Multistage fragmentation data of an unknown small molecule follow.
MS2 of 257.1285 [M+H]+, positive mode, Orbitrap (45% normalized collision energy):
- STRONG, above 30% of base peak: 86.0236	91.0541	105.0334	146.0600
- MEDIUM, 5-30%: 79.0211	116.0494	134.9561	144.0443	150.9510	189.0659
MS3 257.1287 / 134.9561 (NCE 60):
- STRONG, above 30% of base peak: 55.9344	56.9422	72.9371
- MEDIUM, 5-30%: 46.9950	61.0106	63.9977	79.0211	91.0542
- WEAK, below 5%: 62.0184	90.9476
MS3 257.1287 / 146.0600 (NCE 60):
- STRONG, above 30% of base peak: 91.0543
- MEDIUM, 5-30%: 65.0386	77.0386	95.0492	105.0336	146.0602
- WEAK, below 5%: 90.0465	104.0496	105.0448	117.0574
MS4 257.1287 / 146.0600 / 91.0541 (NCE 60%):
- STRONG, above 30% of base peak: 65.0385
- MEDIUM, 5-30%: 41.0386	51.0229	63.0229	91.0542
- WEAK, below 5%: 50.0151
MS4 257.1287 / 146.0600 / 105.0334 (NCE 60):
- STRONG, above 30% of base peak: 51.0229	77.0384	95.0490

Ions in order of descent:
C15H17N2O2+, minus C6H9NO gives C9H8NO+, minus C2HNO gives C7H7+
C15H17N2O2+, minus C6H9NO gives C9H8NO+, minus C2H3N gives C7H5O+
1. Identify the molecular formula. C15H16N2O2
2. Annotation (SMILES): O=C(NC1CCCC1)c1cnc(-c2ccccc2)o1
